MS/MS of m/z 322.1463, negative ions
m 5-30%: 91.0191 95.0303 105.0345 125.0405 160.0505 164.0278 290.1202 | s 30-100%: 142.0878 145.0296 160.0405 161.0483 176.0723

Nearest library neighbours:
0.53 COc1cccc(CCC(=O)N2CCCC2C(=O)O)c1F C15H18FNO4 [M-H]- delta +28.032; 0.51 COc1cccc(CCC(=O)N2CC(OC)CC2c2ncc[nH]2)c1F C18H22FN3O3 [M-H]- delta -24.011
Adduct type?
[M-H]-
Exact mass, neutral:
323.1533
Composition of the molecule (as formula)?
C17H22FNO4
Can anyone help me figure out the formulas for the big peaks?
290.1202 C16H17FNO3-; 164.0278 C9H5FO2-; 161.0483 C9H7NO2-; 160.0405 C9H6NO2-; 145.0296 C9H5O2-; 142.0878 C7H12NO2-; 125.0405 C7H6FO-; 95.0303 C6H4F-
Annotated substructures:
carboxylic acid; amide; methoxy; benzene ring; piperidine; aryl fluoride
Report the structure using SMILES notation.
COc1cccc(CCC(=O)N2CCC(CC(=O)O)CC2)c1F
Instrument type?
Bruker timsTOF Pro 2
Collision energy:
40 eV
Collision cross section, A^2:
169.9
